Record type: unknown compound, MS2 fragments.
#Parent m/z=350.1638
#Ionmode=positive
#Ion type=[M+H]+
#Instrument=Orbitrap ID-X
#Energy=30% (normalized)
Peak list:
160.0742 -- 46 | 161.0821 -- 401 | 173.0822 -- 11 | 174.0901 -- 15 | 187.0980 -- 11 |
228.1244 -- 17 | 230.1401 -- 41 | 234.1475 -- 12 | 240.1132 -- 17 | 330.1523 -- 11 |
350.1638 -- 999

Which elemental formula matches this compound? C16H23N5O2S. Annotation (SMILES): CCCCS(=O)(=O)N1CCN(c2ccc(-n3cccc3)nn2)CC1.
